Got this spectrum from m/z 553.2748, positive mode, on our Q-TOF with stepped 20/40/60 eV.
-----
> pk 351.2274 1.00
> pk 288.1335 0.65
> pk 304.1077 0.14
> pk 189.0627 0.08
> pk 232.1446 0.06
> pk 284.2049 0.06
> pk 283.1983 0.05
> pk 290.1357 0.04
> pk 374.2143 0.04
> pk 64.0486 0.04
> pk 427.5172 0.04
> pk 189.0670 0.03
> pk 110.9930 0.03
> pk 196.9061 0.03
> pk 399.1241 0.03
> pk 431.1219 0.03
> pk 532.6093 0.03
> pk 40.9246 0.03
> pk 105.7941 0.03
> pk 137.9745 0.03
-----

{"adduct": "[2M+Na]+", "formula": "C13H19N3O3", "smiles": "CCN(C(=O)c1cnn(CC2CC2)c1)C(C)C(=O)O", "name": "2-{1-[1-(cyclopropylmethyl)-1H-pyrazol-4-yl]-N-ethylformamido}propanoic acid"}
